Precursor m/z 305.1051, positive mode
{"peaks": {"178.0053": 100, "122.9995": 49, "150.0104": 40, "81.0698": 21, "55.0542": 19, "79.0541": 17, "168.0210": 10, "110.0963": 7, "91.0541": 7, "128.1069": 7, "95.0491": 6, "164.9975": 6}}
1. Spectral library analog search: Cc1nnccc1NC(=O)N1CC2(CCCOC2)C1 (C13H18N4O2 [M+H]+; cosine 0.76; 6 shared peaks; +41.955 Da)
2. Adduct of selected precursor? [M+H]+
3. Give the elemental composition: C16H17ClN2O2
4. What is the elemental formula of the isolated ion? C16H18ClN2O2+
5. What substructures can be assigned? amide; benzene ring; indole; aryl chloride
6. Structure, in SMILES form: O=C(c1cc2ccc(Cl)cc2[nH]1)N1CC(C2CCOC2)C1
7. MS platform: Orbitrap ID-X
8. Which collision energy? NCE 60
